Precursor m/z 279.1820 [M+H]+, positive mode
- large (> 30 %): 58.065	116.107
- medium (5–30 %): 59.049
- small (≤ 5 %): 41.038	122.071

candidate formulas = C14H22N4O2 (+1.6 ppm), C11H23FN4O3 (-2.5 ppm), C14H30OS2 (+3.3 ppm), C9H23ClN8 (+4.7 ppm), C13H27ClN2O2 (-5.0 ppm); 6 CHNOPSFCl formulas within 5 ppm
formula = C14H22N4O2
fragments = 116.107 C6H14NO+, 59.049 C3H7O+, 58.065 C3H8N+
rdbe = 6
smiles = n1oc(CN(CC)C(C)CO)cc1-c1cnn(C)c1C
instrument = Orbitrap ID-X
collision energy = NCE 60
